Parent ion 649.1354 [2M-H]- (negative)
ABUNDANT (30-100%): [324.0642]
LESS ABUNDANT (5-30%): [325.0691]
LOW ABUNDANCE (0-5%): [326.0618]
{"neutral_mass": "325.0717", "formula": "C15H16ClNO5", "fragments": "324.0642 C15H15ClNO5-", "instrument": "Bruker timsTOF Pro 2", "collision_energy": "20 eV", "ccs": "231.8"}
